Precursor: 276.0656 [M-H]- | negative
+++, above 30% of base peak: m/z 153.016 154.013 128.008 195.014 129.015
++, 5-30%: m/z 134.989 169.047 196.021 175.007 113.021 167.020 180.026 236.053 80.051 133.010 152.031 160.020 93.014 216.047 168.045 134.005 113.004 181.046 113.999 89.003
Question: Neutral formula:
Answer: C12H11F4NO2
Question: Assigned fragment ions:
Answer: 236.053 C12H8F2NO2-, 196.021 C9H4F2NO2-, 195.014 C9H3F2NO2-, 175.007 C9H2FNO2-, 129.015 C6H3F2O-, 128.008 C6H2F2O-, 113.021 C6H3F2-, 80.051 C5H6N-
Question: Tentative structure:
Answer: Fc1cc(F)cc(O)c1C(=O)N(CC(F)F)C1CC1
Question: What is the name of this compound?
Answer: N-cyclopropyl-N-(2,2-difluoroethyl)-2,4-difluoro-6-hydroxybenzamide
Question: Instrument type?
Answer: Bruker timsTOF Pro 2
Question: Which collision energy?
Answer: 40 eV
Question: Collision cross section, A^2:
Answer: 149.8
